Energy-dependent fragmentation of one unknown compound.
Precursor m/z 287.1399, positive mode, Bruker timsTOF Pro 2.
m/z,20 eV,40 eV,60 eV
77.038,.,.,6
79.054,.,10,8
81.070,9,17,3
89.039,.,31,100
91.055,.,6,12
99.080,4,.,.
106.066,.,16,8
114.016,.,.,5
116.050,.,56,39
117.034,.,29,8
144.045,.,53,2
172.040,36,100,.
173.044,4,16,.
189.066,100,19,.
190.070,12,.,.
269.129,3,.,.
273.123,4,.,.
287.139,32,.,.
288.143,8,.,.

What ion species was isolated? [M+H]+. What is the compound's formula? C16H18N2O3. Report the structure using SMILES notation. CC(CO)(NC(=O)c1ocnc1-c1ccccc1)C1CC1.
